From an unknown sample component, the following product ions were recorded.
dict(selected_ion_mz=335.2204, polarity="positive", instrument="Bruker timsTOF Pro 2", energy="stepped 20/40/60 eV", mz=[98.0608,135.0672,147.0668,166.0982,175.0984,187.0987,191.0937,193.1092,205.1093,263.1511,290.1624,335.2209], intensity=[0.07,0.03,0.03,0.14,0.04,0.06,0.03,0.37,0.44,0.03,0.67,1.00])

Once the [M+H]+ adduct is accounted for, M = 335.2204 - 1.0073 = 334.2131 Da.
Formula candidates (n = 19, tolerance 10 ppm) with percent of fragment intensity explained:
C16H26N6O2 +4.2 ppm, 100%
C11H27ClN10 +6.7 ppm, 91%
C15H30N2O6 +8.2 ppm, 93%
Scoring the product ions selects C16H26N6O2 (mass error +4.2 ppm, RDBE 7).
Interpretation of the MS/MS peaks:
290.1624 C14H20N5O2+, loss of dimethylamine or ethylamine (C2H7N)
205.1093 C10H13N4O+, loss of C6H14N2O
193.1092 C9H13N4O+, loss of C7H14N2O
166.0982 C8H12N3O+, loss of C8H15N3O
98.0608 C5H8NO+, loss of C11H19N5O
Substructure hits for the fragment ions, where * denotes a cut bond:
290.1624 *CC1CC(O)CN1c1cc(N2CC(CC(N)=O)C2)ncn1
193.1092 *c1cc(N2CC(CC(N)=O)C2)ncn1
166.0982 *c1cc(N2CC(O)CC2*)ncn1
So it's CN(C)CC1CC(O)CN1c1cc(N2CC(CC(N)=O)C2)ncn1, which fits C16H26N6O2.
